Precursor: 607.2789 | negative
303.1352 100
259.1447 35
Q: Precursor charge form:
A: [2M-H]-
Q: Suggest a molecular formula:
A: C16H20N2O4
Q: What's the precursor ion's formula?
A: C32H39N4O8-
Q: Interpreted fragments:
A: 303.1352 C16H19N2O4-; 259.1447 C15H19N2O2-
Q: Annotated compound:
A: 4-[4-(N-methylacetamido)piperidine-1-carbonyl]benzoic acid
Q: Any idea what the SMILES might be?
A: CC(=O)N(C)C1CCN(C(=O)c2ccc(C(=O)O)cc2)CC1
Q: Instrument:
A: Bruker timsTOF Pro 2
Q: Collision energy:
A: 20/40/60 eV combined
Q: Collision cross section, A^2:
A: 240.2
